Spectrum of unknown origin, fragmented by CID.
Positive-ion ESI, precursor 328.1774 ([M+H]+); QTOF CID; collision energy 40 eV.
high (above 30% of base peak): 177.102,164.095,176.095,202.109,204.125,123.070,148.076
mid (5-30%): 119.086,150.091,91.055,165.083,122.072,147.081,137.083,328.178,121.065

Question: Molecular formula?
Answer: C17H21N5O2
Question: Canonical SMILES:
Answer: CCc1cc(NCC(O)COc2cccc(C)c2)n2ncnc2n1
